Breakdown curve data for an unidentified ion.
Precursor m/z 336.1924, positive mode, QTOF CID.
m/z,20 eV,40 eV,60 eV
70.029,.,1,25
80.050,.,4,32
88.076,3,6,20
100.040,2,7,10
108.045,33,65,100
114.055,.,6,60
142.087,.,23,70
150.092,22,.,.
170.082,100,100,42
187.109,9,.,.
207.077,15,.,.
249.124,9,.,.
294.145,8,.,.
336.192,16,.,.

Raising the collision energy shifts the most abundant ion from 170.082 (C8H12NO3+) to 108.045 (C6H6NO+).
adduct	[M+H]+
fragments	207.077 C10H11N2O3+; 170.082 C8H12NO3+; 150.092 C9H12NO+; 142.087 C7H12NO2+; 114.055 C5H8NO2+; 108.045 C6H6NO+; 88.076 C4H10NO+; 80.050 C5H6N+
formula	C17H25N3O4
smiles	CC(C)Oc1ccc(CNC(=O)CCC(=O)N2CCOCC2)cn1
